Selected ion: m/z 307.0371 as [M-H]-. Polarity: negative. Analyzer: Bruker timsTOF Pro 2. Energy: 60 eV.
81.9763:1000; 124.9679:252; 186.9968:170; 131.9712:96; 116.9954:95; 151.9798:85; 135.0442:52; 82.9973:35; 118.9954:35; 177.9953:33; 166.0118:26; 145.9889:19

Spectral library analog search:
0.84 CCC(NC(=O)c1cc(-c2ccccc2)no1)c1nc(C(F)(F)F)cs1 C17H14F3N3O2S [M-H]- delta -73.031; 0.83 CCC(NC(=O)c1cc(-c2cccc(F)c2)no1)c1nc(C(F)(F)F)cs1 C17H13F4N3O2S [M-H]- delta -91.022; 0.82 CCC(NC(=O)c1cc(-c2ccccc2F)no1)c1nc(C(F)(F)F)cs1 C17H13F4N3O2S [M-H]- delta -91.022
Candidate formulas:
C11H11F3N2O3S (+0.4 ppm), C8H13Cl2F3N4O (+8.2 ppm), C19H10F2S (-8.9 ppm), C13H18ClFOS2 (-9.0 ppm); 87 CHNOPSFCl formulas within 10 ppm
Suggest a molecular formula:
C11H11F3N2O3S
Fragment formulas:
151.9798 C4HF3NS-, 131.9712 C4F2NS-
Neutral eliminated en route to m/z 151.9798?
C7H9NO3
Elucidated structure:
CN(Cc1nc(C(F)(F)F)cs1)C(=O)C1CC1C(=O)O
